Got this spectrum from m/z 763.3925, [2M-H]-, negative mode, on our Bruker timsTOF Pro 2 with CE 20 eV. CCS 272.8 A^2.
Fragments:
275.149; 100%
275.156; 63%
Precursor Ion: C42H51N8O6-
Formula: C21H26N4O3
Smiles: CCN1CCCC1CN(Cc1ccc(O)cc1)C(=O)c1ccc(C(N)=O)nc1
